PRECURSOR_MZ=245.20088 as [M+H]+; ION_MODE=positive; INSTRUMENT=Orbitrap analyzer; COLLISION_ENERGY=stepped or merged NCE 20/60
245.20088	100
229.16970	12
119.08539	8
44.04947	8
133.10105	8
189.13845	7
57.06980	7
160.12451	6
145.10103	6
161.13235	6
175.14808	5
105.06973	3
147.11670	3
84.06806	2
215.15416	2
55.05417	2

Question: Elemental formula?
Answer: C16H24N2
Question: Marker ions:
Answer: 57.06980 = butyl cation
Question: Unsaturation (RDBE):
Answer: 6
Question: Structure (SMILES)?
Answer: Cc1cc(C(C)(C)C)cc(C)c1CC1=NCCN1
Question: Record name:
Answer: xylometazoline
